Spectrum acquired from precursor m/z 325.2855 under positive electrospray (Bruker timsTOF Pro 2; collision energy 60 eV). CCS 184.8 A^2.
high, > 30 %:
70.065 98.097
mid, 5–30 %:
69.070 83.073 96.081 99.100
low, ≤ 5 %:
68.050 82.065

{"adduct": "[M+H]+", "formula": "C19H36N2O2", "smiles": "CC(C(=O)N(CC(O)CC(C)(C)C)C1CCN(C)CC1)C1CC1"}
